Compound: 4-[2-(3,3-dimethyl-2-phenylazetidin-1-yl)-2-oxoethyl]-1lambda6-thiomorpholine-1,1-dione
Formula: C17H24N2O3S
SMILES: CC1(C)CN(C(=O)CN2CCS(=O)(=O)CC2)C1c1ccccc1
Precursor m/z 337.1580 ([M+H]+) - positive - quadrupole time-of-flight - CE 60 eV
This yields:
large (>30%) at m/z 148.043 [C5H10NO2S+].
medium (5-30%) at m/z 82.065 [C5H8N+]; 83.073 [C5H9N+]; 150.039.
small (<5%) at m/z 91.054 [C7H7+]; 104.017 [C3H6NOS+]; 105.070; 117.070 [C9H9+]; 120.011 [C3H6NO2S+].
CCS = 179.4
